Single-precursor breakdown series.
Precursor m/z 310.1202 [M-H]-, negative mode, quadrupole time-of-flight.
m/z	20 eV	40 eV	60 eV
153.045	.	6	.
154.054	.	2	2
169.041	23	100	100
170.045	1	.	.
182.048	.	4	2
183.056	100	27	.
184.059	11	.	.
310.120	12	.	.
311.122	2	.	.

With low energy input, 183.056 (C11H7N2O-) is the prominent product ion; with high energy input, 169.041 (C10H5N2O-) is.
Can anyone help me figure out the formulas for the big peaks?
183.056 C11H7N2O-; 169.041 C10H5N2O-
Which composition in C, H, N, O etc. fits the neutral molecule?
C17H17N3O3
Identify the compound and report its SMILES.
N#Cc1cn(CC(=O)NCC2CCCO2)c2ccccc2c1=O
